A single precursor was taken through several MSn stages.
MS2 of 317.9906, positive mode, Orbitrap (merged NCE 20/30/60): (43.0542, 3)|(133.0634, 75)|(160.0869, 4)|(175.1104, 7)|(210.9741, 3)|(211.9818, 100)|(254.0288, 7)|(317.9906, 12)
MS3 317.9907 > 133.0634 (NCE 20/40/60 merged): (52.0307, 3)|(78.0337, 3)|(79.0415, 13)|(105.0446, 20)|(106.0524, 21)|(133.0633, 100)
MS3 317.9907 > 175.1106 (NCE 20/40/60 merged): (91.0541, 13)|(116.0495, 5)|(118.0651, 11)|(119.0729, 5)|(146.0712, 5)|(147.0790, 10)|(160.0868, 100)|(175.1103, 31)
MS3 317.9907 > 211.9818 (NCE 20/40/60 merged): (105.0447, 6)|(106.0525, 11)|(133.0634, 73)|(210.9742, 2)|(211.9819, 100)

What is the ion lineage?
C10H13BrN3O2S+ -(C3H6BrO2S)-> C7H7N3+
C10H13BrN3O2S+ -(C3H6O2S)-> C7H7BrN3+
ADDUCT	[M+H]+
FORMULA	C10H12BrN3O2S
NAME	6-bromo-1-(isopropylsulfonyl)-1H-benzimidazol-2-amine
SMILES	CC(C)S(=O)(=O)n1c(N)nc2ccc(Br)cc21
